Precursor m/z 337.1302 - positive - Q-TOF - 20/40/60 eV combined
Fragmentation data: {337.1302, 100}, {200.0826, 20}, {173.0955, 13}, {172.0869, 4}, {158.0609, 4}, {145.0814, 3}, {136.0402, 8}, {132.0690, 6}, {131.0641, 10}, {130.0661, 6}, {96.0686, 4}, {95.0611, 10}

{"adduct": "[M+H]+", "formula": "C18H16N4O3", "smiles": "Cc1cc(C)n(-c2ccc(C(=O)Nc3ccc4c(c3)OCO4)cn2)n1"}
